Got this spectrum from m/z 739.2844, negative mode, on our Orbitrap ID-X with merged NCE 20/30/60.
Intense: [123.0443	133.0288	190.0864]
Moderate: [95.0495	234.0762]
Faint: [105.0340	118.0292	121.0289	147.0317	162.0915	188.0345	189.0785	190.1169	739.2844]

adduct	[M-H]-
formula	C37H48N4O8S2
precursor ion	C37H47N4O8S2-
rdbe	16
class	Amino acids, peptides, and analogues
name	Odevixibat
smiles	CCCCC1(CCCC)CN(c2ccccc2)c2cc(SC)c(OCC(=O)NC(C(=O)NC(CC)C(=O)O)c3ccc(O)cc3)cc2S(=O)(=O)N1
